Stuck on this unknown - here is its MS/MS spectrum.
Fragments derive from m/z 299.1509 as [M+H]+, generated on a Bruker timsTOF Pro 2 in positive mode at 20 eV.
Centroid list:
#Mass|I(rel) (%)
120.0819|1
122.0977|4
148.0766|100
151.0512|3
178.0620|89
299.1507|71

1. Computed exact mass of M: 298.1430
2. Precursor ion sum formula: C16H19N4O2+
3. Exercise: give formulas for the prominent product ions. 178.0620 C8H8N3O2+; 148.0766 C9H10NO+; 122.0977 C8H12N+
4. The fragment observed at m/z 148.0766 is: C9H10NO+
5. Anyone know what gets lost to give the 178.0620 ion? C8H11N
6. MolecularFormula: C16H18N4O2
7. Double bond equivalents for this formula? 10
8. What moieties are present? amide, aniline nitrogen, benzene ring, pyrimidine
9. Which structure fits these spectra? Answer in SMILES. CN(C)c1ccc(C(=O)N2CCc3nc[nH]c(=O)c3C2)cc1
